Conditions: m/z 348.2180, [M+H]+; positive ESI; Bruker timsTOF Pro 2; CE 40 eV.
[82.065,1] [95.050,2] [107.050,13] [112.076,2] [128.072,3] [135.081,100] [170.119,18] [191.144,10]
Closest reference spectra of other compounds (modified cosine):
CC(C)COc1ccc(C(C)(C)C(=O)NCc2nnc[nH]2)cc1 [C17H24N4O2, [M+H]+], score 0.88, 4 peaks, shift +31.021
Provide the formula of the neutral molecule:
C20H29NO4
What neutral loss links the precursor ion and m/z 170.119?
C11H14O2
Functional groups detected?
carboxylic acid; amide; benzene ring; piperidine
Structure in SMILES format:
CC(C)COc1ccc(C(C)(C)C(=O)N2CCC(C(=O)O)CC2)cc1
